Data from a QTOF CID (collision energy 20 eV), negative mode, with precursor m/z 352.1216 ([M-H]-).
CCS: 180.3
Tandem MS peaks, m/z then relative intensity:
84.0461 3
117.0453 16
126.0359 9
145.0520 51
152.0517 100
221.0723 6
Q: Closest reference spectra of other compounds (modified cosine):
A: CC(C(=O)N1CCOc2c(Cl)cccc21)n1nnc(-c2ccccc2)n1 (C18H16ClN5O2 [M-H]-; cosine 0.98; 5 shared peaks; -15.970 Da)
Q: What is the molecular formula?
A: C18H16FN5O2
Q: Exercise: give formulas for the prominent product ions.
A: 152.0517 C8H7FNO-, 145.0520 C7H5N4-, 126.0359 C6H5FNO-
Q: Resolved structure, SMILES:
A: CC(C(=O)N1CCOc2cc(F)ccc21)n1nnc(-c2ccccc2)n1
